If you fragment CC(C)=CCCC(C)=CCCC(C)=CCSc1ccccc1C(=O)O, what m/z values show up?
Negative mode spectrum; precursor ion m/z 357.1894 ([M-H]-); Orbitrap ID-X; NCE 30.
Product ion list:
**strong (above 30% of base peak)** 109.0112 [C6H5S-] / 151.9933 [C7H4O2S-] / 153.0011 [C7H5O2S-]
